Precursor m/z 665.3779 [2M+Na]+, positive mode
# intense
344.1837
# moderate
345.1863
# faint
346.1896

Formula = C18H27NO4
Rdbe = 6
Smiles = COC1CC(CO)N(C(=O)COc2cc(C)ccc2C(C)C)C1
Instrument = Bruker timsTOF Pro 2
Collision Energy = stepped 20/40/60 eV
Ccs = 254.7
